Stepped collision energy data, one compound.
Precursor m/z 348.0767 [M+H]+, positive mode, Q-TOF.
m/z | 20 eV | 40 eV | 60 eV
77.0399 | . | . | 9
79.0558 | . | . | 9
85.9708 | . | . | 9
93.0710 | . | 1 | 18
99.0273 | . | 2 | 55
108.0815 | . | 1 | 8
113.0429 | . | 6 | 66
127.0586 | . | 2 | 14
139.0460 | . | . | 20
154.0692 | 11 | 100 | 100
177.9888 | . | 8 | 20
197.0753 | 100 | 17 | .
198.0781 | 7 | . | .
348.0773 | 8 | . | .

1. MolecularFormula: C12H15F2N5OS2
2. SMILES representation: N(C(=O)NCc1nc(C(C)(C)C)cs1)c1nnc(C(F)F)s1
